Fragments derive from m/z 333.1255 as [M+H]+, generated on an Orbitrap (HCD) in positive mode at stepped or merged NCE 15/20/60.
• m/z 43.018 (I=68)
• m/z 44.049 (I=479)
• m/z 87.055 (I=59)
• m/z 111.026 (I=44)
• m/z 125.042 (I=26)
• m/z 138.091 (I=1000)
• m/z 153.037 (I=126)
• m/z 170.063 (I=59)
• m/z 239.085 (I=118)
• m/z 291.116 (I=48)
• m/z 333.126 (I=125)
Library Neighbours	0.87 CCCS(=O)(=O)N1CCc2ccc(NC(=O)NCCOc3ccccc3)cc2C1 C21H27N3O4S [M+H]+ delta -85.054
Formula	C17H20N2O3S
Groups	ketone; urea; benzene ring; thiophene
Smiles	CC(=O)c1ccc(CCNC(=O)NCCOc2ccccc2)s1
Name	1-(2-(5-acetylthiophen-2-yl)ethyl)-3-(2-phenoxyethyl)urea
